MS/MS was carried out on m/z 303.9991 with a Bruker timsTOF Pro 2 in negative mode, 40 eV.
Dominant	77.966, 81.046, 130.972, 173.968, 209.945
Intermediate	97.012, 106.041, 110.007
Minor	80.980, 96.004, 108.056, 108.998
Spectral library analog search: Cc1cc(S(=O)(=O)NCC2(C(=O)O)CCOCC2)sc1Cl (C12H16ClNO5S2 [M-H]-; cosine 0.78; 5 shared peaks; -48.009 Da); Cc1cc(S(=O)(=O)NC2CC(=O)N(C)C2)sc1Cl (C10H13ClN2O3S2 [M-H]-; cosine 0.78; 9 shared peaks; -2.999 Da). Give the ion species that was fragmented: [M-H]-. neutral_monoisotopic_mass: 305.0059. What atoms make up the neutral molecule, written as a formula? C10H12ClN3O2S2. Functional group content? sulfonamide, thiophene, pyrazole, aryl chloride. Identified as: 5-chloro-4-methyl-N-[(3-methyl-1H-pyrazol-4-yl)methyl]thiophene-2-sulfonamide. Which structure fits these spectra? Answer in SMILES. Cc1cc(S(=O)(=O)NCc2c[nH]nc2C)sc1Cl.
